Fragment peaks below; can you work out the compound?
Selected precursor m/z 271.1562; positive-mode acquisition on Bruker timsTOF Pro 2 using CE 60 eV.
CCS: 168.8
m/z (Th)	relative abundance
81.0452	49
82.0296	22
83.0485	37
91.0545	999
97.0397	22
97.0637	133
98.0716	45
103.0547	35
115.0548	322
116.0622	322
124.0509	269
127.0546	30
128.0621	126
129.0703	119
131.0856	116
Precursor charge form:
[M+H]+
Computed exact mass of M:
270.1481
Formula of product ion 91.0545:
C7H7+
Anyone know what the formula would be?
C15H18N4O
Present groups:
amide; aniline nitrogen; benzene ring; pyrazole
Proposed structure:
c1(C(=O)NCC2CCc3ccccc32)cnn(C)c1N
